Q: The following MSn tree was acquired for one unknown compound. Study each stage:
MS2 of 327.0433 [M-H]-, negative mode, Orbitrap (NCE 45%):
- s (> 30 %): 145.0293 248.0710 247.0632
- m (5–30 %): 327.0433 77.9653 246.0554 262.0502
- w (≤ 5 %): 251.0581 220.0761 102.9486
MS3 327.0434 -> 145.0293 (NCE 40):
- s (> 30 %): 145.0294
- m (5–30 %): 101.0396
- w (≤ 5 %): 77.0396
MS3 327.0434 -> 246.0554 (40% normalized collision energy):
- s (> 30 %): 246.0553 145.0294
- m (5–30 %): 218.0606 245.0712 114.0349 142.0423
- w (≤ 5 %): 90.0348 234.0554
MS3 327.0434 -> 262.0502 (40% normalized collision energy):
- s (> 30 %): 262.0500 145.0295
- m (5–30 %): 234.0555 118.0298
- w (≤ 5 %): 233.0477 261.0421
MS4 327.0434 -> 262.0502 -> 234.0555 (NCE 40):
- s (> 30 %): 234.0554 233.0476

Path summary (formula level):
C16H11N2O4S- -(H3NO2S)-> C16H8NO2-
FORMULA: C16H12N2O4S
CLASS: Naphthoquinones
SMILES: NS(=O)(=O)c1ccc(NC2=CC(=O)c3ccccc3C2=O)cc1
